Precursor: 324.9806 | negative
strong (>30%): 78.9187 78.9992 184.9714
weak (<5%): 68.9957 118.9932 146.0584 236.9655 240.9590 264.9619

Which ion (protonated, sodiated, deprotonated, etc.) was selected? [M-H]-
Exact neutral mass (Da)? 325.9878
Composition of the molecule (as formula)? C10H10BrF3N2O2
For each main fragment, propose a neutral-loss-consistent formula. 184.9714 C6H6BrN2-; 78.9187 Br-; 68.9957 CF3-
Any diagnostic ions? 78.9187 = bromide
Which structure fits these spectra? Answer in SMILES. O(CC(=O)Nc1ccc(Br)c(C)n1)CC(F)(F)F
Which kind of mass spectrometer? Bruker timsTOF Pro 2
Collision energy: 40 eV
Collision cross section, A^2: 160.5
